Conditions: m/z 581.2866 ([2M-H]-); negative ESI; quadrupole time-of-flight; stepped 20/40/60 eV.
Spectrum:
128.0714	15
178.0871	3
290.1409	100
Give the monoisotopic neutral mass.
291.1471
Identify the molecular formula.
C16H21NO4
Fragment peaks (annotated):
290.1409 C16H20NO4-, 128.0714 C6H10NO2-
Assigned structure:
O=C(O)C(CNC(=O)C1CCCOC1)Cc1ccccc1
Name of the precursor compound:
2-benzyl-3-[(oxan-3-yl)formamido]propanoic acid
